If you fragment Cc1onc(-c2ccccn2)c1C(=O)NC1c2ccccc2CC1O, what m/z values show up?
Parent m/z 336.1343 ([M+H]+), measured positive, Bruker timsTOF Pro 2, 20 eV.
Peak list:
{"Mz": [132.082,133.066,145.040,186.067,187.051,204.078,318.125,336.135],
 "I": [7,43,2,29,77,79,100,39]}
CCS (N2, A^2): 178.0
